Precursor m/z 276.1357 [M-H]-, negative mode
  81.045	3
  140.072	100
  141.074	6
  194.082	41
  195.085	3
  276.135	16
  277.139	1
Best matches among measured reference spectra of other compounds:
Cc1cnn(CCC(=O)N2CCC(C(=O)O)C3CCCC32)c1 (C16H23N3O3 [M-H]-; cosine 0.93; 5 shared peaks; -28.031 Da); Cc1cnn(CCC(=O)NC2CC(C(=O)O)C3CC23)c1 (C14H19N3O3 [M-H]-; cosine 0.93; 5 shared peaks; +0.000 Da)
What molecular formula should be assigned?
C14H19N3O3
Which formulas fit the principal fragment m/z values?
194.082 C10H12NO3-; 140.072 C7H10NO2-; 81.045 C4H5N2-
Anyone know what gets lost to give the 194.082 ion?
C4H6N2
Inferred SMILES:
Cc1cnn(CCC(=O)N2C3CCC2C(C(=O)O)C3)c1
Instrument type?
Bruker timsTOF Pro 2
CE:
20 eV
Collision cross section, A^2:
237.4
